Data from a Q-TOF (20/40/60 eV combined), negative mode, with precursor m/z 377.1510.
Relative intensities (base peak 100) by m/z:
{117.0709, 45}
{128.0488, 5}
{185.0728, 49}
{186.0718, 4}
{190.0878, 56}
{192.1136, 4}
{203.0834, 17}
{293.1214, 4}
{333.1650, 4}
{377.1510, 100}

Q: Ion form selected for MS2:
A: [M-H]-
Q: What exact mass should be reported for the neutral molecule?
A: 378.1580
Q: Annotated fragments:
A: 333.1650 C21H21N2O2-, 203.0834 C11H11N2O2-, 190.0878 C11H12NO2-, 185.0728 C11H9N2O-, 117.0709 C9H9-
Q: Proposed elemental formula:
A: C22H22N2O4
Q: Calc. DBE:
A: 13
Q: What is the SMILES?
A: O=C(O)C1CN(C(=O)CN2C(=O)CCc3ccccc32)CC1c1ccccc1
